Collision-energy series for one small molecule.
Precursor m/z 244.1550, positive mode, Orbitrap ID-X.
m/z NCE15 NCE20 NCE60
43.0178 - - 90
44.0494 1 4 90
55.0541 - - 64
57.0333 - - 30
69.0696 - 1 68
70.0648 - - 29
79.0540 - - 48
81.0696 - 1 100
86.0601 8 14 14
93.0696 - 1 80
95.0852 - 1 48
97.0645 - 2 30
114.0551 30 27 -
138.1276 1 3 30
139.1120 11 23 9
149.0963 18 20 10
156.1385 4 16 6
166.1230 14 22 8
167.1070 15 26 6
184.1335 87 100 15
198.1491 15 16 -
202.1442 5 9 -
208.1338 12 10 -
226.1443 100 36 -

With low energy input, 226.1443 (C12H20NO3+) is the prominent product ion; with high energy input, 81.0696 (C6H9+) is.
adduct	[M+H]+
fragments	226.1443 C12H20NO3+; 208.1338 C12H18NO2+; 198.1491 C11H20NO2+; 184.1335 C10H18NO2+; 167.1070 C10H15O2+; 166.1230 C10H16NO+; 156.1385 C9H18NO+; 149.0963 C10H13O+
formula	C12H21NO4
class	Fatty acids and conjugates
smiles	C(CCCC(=O)C(C)NC(C)=O)C(C)C(=O)O
